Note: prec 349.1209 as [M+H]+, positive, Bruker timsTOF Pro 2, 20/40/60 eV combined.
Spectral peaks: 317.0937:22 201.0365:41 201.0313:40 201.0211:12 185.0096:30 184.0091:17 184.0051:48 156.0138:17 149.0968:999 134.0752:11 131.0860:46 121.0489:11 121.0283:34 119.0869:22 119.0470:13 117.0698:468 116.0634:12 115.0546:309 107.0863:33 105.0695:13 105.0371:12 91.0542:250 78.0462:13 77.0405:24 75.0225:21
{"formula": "C17H20N2O4S", "smiles": "COCC(C)(NC(=O)c1ccc(S(N)(=O)=O)cc1)c1ccccc1"}
